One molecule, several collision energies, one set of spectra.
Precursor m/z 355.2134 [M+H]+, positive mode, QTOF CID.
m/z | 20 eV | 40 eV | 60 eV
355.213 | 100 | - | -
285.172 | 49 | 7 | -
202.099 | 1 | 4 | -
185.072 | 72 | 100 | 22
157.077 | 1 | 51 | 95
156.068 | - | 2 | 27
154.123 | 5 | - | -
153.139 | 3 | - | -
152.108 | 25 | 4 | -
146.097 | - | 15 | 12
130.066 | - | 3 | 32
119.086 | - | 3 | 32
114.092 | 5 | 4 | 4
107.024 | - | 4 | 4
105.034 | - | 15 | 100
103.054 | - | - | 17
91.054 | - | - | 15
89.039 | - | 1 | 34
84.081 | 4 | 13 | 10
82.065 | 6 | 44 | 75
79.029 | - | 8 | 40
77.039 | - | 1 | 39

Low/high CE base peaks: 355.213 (C20H27N4O2+) / 105.034 (C7H5O+).
{"fragments": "285.172 C16H21N4O+; 185.072 C11H9N2O+; 157.077 C10H9N2+; 156.068 C10H8N2+; 152.108 C9H14NO+; 146.097 C10H12N+; 130.066 C9H8N+; 105.034 C7H5O+", "formula": "C20H26N4O2", "smiles": "n1(Cc2ccc(C(=O)NC3CCN(C(=O)C(C)C)CC3)cc2)cccn1", "name": "N-[1-(2-methylpropanoyl)piperidin-4-yl]-4-[(1H-pyrazol-1-yl)methyl]benzamide"}
